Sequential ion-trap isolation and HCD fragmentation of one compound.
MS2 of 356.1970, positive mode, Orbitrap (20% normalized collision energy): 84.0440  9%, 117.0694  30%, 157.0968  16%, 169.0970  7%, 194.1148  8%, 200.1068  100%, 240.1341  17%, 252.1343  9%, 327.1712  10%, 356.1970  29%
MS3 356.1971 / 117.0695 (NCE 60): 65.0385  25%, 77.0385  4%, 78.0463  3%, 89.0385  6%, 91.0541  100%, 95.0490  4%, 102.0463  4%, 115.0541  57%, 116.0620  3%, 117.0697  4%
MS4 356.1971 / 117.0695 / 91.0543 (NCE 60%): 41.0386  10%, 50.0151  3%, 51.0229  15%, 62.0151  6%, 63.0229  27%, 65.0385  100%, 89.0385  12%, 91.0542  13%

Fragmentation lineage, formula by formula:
C20H26N3O3+, minus C11H17N3O3 gives C9H9+, minus C2H2 gives C7H7+
{"adduct": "[M+H]+", "formula": "C20H25N3O3", "smiles": "CC1(C(=O)NC2CC(=O)N(C3CC3c3ccccc3)C2)CCC(=O)NC1"}
